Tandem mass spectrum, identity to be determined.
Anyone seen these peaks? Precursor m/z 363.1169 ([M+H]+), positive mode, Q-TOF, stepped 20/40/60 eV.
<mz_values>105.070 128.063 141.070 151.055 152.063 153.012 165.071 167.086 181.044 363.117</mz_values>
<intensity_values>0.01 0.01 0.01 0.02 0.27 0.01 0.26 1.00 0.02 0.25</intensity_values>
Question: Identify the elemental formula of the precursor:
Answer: C21H19N2O2S+
Question: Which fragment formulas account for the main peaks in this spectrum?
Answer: 167.086 C13H11+; 165.071 C13H9+
Question: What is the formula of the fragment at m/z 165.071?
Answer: C13H9+
Question: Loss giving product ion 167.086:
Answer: C8H8N2O2S
Question: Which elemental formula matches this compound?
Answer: C21H18N2O2S
Question: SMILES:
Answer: O=c1c2sccc2ncn1CCOC(c1ccccc1)c1ccccc1
